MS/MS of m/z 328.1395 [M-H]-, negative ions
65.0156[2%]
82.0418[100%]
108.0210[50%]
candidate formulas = C14H18F3N5O (+1.3 ppm), C13H29Cl2N3S (+2.6 ppm), C11H20ClN9O (-3.5 ppm), C12H23F3N3O2P (-3.7 ppm), C14H23F4NOS (+9.5 ppm); 41 CHNOPSFCl formulas within 10 ppm
formula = C14H18F3N5O
fragments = 108.0210 C4H2N3O-
smiles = C1CCCC1C(NC(=O)Nc1ccn(CCC#N)n1)C(F)(F)F
name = 3-[1-(2-cyanoethyl)-1H-pyrazol-3-yl]-1-(1-cyclopentyl-2,2,2-trifluoroethyl)urea
instrument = Bruker timsTOF Pro 2
collision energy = 60 eV
ccs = 178.8
